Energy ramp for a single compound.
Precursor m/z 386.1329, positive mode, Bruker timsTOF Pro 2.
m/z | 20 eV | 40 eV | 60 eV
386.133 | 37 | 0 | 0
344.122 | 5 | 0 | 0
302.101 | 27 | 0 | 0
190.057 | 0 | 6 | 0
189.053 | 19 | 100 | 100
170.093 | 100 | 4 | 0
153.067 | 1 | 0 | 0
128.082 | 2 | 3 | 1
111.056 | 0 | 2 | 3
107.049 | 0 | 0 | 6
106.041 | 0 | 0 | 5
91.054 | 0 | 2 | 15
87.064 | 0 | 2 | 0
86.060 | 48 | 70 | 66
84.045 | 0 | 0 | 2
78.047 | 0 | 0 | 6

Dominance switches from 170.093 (C7H12N3O2+) to 189.053 (C9H8F3O+) across the collision energy range.
adduct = [M+H]+
fragments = 302.101 C14H15F3NO3+; 189.053 C9H8F3O+; 170.093 C7H12N3O2+; 91.054 C7H7+; 86.060 C4H8NO+
formula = C17H18F3N3O4
smiles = Cc1nc(C2COCCN2C(=O)Cc2cccc(OCC(F)(F)F)c2)no1
